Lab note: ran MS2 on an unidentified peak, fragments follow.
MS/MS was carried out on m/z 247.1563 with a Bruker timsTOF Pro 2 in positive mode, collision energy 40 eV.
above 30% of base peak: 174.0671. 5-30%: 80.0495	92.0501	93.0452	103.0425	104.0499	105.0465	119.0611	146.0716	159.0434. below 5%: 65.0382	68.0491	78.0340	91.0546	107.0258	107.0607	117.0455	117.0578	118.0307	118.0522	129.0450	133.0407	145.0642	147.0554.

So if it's [M+H]+, the molecule itself is 247.1563 - 1.0073 = 246.1490 Da.
The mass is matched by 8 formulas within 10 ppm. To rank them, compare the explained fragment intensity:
C13H18N4O +3.9 ppm, 95%
C8H18F4N4 +9.2 ppm, 48%
C10H19FN4O2 -0.7 ppm, 13%
Note: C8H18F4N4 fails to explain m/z 133.0407, but C13H18N4O accounts for it as C7H5N2O+.
Fragment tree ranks C13H18N4O first (+3.9 ppm, RDBE 7).
Product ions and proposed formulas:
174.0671 C9H8N3O+, loss of C4H11N
159.0434 C8H5N3O+, loss of C5H14N
146.0716 C8H8N3+, loss of C5H11NO
93.0452 C5H5N2+, loss of C8H14N2O
80.0495 C5H6N+, loss of C8H13N3O
Here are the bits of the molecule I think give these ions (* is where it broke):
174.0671 *C(=O)c1cnn(C)c1-n1cccc1
159.0434 *C(=O)c1cnn(*)c1-n1cccc1
146.0716 *c1cnn(C)c1-n1cccc1
Identification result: N-(butan-2-yl)-1-methyl-5-(1H-pyrrol-1-yl)-1H-pyrazole-4-carboxamide (C13H18N4O) with SMILES CCC(C)NC(=O)c1cnn(C)c1-n1cccc1.
